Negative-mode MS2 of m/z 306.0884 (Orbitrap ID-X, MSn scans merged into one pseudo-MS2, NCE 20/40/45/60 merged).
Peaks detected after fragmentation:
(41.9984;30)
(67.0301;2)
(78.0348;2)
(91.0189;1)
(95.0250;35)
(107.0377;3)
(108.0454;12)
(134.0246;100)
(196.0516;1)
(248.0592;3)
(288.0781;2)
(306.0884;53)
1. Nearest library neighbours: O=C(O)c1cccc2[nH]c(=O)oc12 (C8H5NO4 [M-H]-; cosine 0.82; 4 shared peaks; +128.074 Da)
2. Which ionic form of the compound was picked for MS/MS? [M-H]-
3. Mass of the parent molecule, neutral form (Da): 307.0957
4. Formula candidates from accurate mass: C17H13N3O3 (0.0 ppm), C9H17N5O5S (+2.1 ppm), C12H14ClN7O (+2.7 ppm); 22 CHNOPSFCl formulas within 5 ppm
5. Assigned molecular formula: C17H13N3O3
6. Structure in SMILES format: O=C(Nc1ccccc1O)c1cccc(Oc2cnccn2)c1
